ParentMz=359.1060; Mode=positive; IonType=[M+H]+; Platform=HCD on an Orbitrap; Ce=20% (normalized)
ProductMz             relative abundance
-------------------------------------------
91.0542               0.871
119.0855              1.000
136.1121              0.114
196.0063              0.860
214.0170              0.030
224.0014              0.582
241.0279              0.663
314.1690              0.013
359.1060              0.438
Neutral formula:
C18H18N2O4S
Annotated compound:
2-(1,1-dioxido-3-oxo-1,2-benzisothiazol-2(3H)-yl)-N-(1-methyl-2-phenylethyl)acetamide
Tentative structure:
CC(Cc1ccccc1)NC(=O)CN1C(=O)c2ccccc2S1(=O)=O
